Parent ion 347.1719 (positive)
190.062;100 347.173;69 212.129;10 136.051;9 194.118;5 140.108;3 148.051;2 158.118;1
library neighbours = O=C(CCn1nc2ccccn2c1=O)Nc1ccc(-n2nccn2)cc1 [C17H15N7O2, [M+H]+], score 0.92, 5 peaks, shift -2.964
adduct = [M+H]+
neutral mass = 346.1641
candidate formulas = C12H25F3N4O2S (-1.2 ppm), C11H28Cl2N6O2 (-1.3 ppm), C17H22N4O4 (+1.5 ppm), C15H27FN4S2 (-4.3 ppm); 54 CHNOPSFCl formulas within 10 ppm
formula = C17H22N4O4
smiles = O=C(O)CCC1CCCN(C(=O)CCn2nc3ccccn3c2=O)C1
instrument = Bruker timsTOF Pro 2
collision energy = 20 eV
ccs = 179.3
